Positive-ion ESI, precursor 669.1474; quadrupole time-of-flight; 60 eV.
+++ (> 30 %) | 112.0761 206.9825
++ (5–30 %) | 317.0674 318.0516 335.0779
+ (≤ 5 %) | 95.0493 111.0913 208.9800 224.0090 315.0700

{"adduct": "[2M+H]+", "formula": "C14H14ClF3N2O2", "smiles": "CC1(CNC(=O)c2ccc(Cl)c(C(F)(F)F)c2)CCC(=O)N1"}
